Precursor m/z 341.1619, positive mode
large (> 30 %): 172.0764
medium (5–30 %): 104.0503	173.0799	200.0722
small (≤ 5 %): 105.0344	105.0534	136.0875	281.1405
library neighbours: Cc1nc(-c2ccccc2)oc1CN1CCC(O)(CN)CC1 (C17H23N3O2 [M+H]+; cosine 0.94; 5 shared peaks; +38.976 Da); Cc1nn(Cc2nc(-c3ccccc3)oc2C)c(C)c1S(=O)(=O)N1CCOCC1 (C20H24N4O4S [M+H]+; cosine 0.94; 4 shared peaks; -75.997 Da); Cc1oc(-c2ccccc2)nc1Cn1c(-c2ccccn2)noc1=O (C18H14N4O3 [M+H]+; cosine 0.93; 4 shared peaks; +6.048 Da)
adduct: [M+H]+
candidate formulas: C18H20N4O3 (+3.2 ppm), C9H25N8O2PS (-3.7 ppm), C13H29ClN4S2 (+7.1 ppm), C23H20N2O (-8.6 ppm), C11H25FN6OS2 (+9.1 ppm); 47 CHNOPSFCl formulas within 10 ppm
formula: C18H20N4O3
smiles: CC(=O)NC(C)(C)c1noc(Cc2nc(-c3ccccc3)oc2C)n1
instrument: Bruker timsTOF Pro 2
collision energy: 40 eV
ccs: 178.2
